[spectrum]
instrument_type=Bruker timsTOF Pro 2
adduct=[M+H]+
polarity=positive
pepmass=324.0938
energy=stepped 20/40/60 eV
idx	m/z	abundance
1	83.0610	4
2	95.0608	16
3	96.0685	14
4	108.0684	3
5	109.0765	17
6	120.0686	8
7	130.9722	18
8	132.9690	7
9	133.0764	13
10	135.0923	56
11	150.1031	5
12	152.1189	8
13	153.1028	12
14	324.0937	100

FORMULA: C15H18ClN3OS
SMILES: Cc1cn2c(n1)CCC(NC(=O)CCc1ccc(Cl)s1)C2
